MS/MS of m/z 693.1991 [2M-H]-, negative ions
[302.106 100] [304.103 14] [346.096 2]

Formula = C17H18ClN3O3
Fragments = 302.106 C16H17ClN3O-
Rdbe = 10
Groups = carboxylic acid; amide; benzene ring; pyrazole; aryl chloride
Name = 2-(4-chlorophenyl)-2-[(1-cyclopropyl-1H-pyrazol-4-yl)formamido]butanoic acid
Smiles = CCC(NC(=O)c1cnn(C2CC2)c1)(C(=O)O)c1ccc(Cl)cc1
Instrument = Bruker timsTOF Pro 2
Collision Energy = 40 eV
Ccs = 258.7
